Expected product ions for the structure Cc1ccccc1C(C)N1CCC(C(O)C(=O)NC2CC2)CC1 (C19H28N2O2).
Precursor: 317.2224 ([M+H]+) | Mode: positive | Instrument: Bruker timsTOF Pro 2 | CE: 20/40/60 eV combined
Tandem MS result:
mz,intensity
119.086,100
199.145,54
317.222,52
142.087,25
114.092,24
91.055,22
117.071,15
103.055,6
96.081,4
104.063,4
115.055,3
77.039,3
CCS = 175.9
